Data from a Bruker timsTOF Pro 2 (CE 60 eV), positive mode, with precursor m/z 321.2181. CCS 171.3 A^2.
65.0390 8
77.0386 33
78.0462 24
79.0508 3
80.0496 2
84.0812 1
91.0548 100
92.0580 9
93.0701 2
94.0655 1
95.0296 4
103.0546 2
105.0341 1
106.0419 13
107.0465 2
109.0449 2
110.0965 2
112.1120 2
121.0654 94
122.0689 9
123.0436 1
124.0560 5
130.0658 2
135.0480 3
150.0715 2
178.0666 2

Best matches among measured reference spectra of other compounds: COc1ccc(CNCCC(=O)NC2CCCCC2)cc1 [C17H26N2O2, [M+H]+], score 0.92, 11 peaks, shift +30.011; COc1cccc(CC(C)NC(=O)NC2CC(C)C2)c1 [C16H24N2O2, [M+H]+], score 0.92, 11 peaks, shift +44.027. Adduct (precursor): [M+H]+. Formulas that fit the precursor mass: C15H29FN2O4 (-1.0 ppm), C18H28N2O3 (+2.6 ppm), C13H29ClN6O (+5.3 ppm); 15 CHNOPSFCl formulas within 10 ppm. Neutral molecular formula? C18H28N2O3. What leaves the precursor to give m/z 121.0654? C10H20N2O2. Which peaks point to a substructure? 91.0548 = benzyl/tropylium, 77.0386 = phenyl. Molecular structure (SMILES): COc1cccc(COC(C)C(=O)N2CCCC(C)C2CN)c1.
